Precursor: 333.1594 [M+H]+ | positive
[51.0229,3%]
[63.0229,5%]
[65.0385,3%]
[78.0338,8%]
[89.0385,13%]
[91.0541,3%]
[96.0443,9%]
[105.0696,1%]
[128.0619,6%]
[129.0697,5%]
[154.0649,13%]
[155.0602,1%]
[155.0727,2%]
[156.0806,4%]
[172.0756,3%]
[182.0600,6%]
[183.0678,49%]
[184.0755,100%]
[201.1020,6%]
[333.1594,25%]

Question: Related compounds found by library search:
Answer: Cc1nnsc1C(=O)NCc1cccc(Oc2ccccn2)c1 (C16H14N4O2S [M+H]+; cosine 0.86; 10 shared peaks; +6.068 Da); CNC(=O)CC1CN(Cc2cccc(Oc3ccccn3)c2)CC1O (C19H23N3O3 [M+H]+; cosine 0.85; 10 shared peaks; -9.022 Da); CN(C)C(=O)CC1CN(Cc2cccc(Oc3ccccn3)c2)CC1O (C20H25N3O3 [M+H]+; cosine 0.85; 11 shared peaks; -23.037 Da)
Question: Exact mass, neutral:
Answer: 332.1525
Question: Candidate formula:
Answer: C21H20N2O2
Question: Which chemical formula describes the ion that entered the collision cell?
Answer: C21H21N2O2+
Question: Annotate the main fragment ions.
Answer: 184.0755 C12H10NO+, 183.0678 C12H9NO+, 89.0385 C7H5+
Question: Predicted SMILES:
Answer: Cc1cccc(CC(=O)NCc2cccc(Oc3ccccn3)c2)c1
Question: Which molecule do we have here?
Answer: 2-(3-methylphenyl)-N-{[3-(pyridin-2-yloxy)phenyl]methyl}acetamide
Question: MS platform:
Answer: Orbitrap ID-X, MSn scans merged into one pseudo-MS2
Question: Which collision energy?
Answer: NCE 20/30/40/60 merged
